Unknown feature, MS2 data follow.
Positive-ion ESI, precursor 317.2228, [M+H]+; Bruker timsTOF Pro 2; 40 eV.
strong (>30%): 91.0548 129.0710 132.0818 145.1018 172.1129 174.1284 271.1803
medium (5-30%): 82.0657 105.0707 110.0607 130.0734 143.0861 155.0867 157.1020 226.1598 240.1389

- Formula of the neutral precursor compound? C19H28N2O2
- What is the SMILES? CCOC(C(=O)N1CCC(CN)(c2ccccc2)CC1)C1CC1
